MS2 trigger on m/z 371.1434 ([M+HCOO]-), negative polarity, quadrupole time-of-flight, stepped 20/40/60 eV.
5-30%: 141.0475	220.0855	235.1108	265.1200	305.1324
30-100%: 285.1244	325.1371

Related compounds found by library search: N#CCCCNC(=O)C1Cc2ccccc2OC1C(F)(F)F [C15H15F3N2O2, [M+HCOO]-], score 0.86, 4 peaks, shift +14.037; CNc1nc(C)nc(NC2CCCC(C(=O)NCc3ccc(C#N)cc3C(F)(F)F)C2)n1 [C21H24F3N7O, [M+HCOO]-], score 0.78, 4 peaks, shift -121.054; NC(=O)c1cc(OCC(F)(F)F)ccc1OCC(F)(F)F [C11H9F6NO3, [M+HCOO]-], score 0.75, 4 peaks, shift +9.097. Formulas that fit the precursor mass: C13H21F3N2O4 (-0.4 ppm), C14H25F2O4P (-2.0 ppm), C14H28FO3PS (-8.8 ppm); 43 CHNOPSFCl formulas within 10 ppm. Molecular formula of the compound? C13H21F3N2O4. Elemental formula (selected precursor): C14H22F3N2O6-. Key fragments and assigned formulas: 325.1371 C13H20F3N2O4-; 305.1324 C13H19F2N2O4-; 285.1244 C13H18FN2O4-. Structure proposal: O=C(NCC1(O)CCOCC1)C1COCCN1CC(F)(F)F.
